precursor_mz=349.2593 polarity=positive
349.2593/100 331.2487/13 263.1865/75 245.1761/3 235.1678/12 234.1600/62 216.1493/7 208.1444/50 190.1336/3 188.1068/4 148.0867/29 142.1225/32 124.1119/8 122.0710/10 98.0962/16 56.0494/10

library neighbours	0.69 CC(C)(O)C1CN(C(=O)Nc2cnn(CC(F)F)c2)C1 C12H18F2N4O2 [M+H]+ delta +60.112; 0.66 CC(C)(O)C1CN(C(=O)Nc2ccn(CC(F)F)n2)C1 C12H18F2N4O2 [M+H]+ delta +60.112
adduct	[M+H]+
candidate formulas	C19H40OS2 (-0.1 ppm), C14H33ClN8 (+1.0 ppm), C19H32N4O2 (-1.4 ppm), C12H29FN10O (+3.0 ppm); 7 CHNOPSFCl formulas within 5 ppm
formula	C19H32N4O2
fragments	263.1865 C14H23N4O+, 234.1600 C13H20N3O+, 208.1444 C11H18N3O+
smiles	C(C)(c1nc(C)cc(N2CCC(C)(O)CC2)n1)N1CCC(C)(O)CC1
instrument	Orbitrap ID-X
collision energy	stepped or merged NCE 20/45/60
